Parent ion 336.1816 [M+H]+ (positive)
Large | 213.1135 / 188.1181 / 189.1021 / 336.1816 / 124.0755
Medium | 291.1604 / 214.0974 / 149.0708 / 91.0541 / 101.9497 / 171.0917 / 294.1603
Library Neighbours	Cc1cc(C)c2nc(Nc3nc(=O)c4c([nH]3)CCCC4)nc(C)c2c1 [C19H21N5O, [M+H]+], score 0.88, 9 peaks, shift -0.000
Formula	C19H21N5O
Fragments	188.1181 C11H14N3+, 171.0917 C11H11N2+, 149.0708 C8H9N2O+, 91.0541 C7H7+
Smiles	CCc1ccc2nc(Nc3nc(=O)c4c([nH]3)CCCC4)nc(C)c2c1
Instrument	Orbitrap ID-X
Collision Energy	NCE 60%
